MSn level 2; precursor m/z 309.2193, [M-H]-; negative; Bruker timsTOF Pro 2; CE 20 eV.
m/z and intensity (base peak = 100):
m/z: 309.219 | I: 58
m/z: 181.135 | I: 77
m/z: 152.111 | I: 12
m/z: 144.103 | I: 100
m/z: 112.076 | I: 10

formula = C17H30N2O3
smiles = C1CCN(C(=O)C(O)C(C)(C)CC)CC1C(=O)NCC1CC1
